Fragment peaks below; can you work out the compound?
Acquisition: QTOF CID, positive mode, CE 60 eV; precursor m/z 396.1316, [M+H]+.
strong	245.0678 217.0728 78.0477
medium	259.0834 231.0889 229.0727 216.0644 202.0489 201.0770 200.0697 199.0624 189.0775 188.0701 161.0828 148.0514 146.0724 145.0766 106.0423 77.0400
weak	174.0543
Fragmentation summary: 259.0834 C12H11N4O3+; 245.0678 C11H9N4O3+; 231.0889 C11H11N4O2+; 229.0727 C11H9N4O2+; 217.0728 C10H9N4O2+; 201.0770 C10H9N4O+; 199.0624 C10H7N4O+; 78.0477 C6H6+. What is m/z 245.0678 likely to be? C11H9N4O3+. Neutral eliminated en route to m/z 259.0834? C7H7NO2. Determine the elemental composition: C19H17N5O5. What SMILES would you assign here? COc1cc2c(cc1OC)n(Cc1ccc([N+](=O)[O-])cc1)c(=O)n1nc(C)nc21.
